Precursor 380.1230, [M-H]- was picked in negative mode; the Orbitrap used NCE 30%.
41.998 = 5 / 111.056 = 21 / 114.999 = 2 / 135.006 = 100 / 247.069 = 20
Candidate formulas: C10H20ClF4N7O2 (-0.1 ppm), C18H18F3N3O3 (+0.7 ppm), C11H18F3N9OS (-1.1 ppm); 57 CHNOPSFCl formulas within 5 ppm. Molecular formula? C18H18F3N3O3. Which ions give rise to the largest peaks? 111.056 C5H7N2O-, 41.998 CNO-. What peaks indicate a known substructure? 41.998 = cyanate. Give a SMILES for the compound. Cc1ccc(NC(=O)N2CCN(C(=O)c3ccoc3C(F)(F)F)CC2)cc1.
